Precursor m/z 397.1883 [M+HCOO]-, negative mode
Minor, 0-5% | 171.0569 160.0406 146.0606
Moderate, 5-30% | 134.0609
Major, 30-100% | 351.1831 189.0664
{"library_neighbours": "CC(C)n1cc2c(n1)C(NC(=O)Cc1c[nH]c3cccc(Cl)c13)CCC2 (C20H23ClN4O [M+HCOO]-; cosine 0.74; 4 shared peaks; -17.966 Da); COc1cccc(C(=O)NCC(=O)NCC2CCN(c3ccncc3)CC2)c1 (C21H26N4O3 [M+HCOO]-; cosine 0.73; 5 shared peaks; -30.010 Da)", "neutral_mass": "352.1899", "formula": "C20H24N4O2", "neutral_losses": "CH2O2 (formic acid from the adduct) to 351.1831", "groups": "amide; urea; benzene ring; pyridine; pyrrolidine", "smiles": "Cc1cccc(C2CCCN2C(=O)NCCc2cccc(C(N)=O)c2)n1", "instrument": "Bruker timsTOF Pro 2", "collision_energy": "stepped 20/40/60 eV", "ccs": "192.8"}
